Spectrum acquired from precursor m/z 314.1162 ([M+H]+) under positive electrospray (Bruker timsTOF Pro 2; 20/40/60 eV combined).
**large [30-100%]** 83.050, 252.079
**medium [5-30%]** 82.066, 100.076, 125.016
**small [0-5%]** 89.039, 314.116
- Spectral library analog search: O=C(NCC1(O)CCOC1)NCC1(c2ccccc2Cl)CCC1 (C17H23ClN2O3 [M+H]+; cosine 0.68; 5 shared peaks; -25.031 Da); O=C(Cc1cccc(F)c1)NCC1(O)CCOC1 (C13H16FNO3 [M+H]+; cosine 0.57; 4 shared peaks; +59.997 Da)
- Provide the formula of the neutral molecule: C15H20ClNO4
- Which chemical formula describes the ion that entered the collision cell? C15H21ClNO4+
- Which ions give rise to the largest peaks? 252.079 C13H15ClNO2+, 125.016 C7H6Cl+, 100.076 C5H10NO+, 83.050 C5H7O+, 82.066 C5H8N+
- Can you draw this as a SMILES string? O=C(Cc1ccc(Cl)cc1)NCC1(OCCO)CCOC1
